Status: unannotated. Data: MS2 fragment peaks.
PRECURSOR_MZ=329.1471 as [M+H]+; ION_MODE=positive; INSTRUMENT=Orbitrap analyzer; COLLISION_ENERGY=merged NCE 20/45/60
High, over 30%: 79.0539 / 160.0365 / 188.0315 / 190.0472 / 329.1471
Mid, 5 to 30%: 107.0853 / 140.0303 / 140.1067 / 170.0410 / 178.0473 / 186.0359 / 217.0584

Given [M+H]+, one obtains M = 329.1471 - 1.0073 = 328.1398 Da.
Searched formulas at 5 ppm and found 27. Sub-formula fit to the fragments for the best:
C16H19F3N2O2 -0.1 ppm, 100%
C14H16N8O2 +0.6 ppm, 90%
C10H21FN4O7 +1.2 ppm, 81%
C14H24N4OS2 +2.0 ppm, 80%
C13H20N4O6 +4.7 ppm, 97%
C16H19F3N2O2 is favoured by the fragmentation data (-0.1 ppm; RDBE 7).
Fragments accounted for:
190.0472 C8H7F3NO+, loss of C8H13NO
188.0315 C8H5F3NO+, loss of C8H15NO
160.0365 C7H5F3N+, loss of C9H15NO2
107.0853 C8H11+, loss of C8H9F3N2O2
79.0539 C6H7+, loss of C10H13F3N2O2
Structural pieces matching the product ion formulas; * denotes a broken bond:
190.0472 *C(=O)c1ccc(C(F)(F)F)nc1C
188.0315 *C(=O)c1ccc(C(F)(F)F)nc1C
160.0365 *c1ccc(C(F)(F)F)nc1C
These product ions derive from Cc1nc(C(F)(F)F)ccc1C(=O)N1CCC(O)C12CCCC2, molecular formula C16H19F3N2O2.
Exact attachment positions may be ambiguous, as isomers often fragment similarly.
